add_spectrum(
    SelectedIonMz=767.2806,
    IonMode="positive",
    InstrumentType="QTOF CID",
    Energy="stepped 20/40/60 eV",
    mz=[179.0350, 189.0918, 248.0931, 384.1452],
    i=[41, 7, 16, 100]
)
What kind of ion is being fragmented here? [2M+H]+. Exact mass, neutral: 383.1369. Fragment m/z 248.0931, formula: C13H14NO4+. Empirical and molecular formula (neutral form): C21H21NO6. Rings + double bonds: 12. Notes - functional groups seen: carboxylic acid, amide, benzene ring, pyrrolidine. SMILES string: O=C(O)COc1cccc(C(=O)N2CCCC2c2cccc3c2OCCO3)c1.
